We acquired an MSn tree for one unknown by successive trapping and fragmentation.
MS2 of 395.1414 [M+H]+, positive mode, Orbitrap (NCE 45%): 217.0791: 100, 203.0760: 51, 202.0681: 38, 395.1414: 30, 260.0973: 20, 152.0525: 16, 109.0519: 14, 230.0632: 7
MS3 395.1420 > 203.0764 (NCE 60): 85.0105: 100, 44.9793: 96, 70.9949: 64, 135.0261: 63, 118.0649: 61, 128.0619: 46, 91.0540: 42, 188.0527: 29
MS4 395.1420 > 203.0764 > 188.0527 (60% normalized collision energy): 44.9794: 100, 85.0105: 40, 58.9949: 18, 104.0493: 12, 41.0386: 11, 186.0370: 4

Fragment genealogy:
C22H23N2O3S+ -(C10H10NO3)-> C12H13NS+ -(CH3)-> C11H10NS+
1. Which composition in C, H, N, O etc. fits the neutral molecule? C22H22N2O3S
2. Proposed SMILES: c1(C)nc(-c2ccccc2C)sc1CNC(=O)COc1ccc(C(C)=O)cc1
